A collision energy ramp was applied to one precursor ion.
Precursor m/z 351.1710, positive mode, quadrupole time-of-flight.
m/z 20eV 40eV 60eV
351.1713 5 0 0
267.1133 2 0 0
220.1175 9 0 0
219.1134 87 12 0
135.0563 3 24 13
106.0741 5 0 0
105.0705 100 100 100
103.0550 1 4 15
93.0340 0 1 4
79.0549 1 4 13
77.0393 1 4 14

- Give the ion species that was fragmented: [M+H]+
- Predicted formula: C21H22N2O3
- Which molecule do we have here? 3-[4-(oxan-4-yloxy)phenyl]-5-(1-phenylethyl)-1,2,4-oxadiazole
- Proposed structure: CC(c1ccccc1)c1nc(-c2ccc(OC3CCOCC3)cc2)no1
